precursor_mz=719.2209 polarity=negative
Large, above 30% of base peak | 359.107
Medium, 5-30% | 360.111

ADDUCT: [2M-H]-
NEUTRAL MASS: 360.1144
FORMULA: C18H20N2O4S
INSTRUMENT: Bruker timsTOF Pro 2
COLLISION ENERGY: 20 eV
CCS: 264.5
